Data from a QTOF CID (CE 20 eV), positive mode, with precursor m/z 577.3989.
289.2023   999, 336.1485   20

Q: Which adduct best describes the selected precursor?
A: [2M+H]+
Q: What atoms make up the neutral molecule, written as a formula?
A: C16H24N4O
Q: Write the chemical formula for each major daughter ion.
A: 289.2023 C16H25N4O+
